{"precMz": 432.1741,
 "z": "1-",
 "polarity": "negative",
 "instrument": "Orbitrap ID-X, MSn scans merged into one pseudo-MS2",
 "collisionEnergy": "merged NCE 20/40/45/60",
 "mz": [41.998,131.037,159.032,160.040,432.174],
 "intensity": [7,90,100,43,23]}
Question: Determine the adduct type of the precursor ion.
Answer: [M-H]-
Question: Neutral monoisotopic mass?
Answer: 433.1824
Question: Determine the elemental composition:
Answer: C25H27N3O2S
Question: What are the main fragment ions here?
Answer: 160.040 C9H6NO2-, 159.032 C9H5NO2-, 131.037 C8H5NO-
Question: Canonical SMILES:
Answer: O=c1ccc2ccc(OCCCCN3CCN(c4cccc5sccc45)CC3)cc2[nH]1
Question: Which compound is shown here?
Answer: Brexpiprazole
